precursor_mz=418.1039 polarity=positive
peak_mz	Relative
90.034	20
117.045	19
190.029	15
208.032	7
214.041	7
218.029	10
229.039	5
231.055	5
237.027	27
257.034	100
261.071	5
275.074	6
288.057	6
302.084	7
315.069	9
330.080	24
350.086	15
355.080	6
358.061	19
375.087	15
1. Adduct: [M+H]+
2. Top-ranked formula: C18H11F4N7O
3. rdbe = 15
4. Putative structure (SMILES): O=C(Nc1cccc(-c2nnn[nH]2)c1)c1cnn(-c2ccc(F)cc2)c1C(F)(F)F
5. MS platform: Bruker timsTOF Pro 2
6. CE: 40 eV
7. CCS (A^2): 202.2
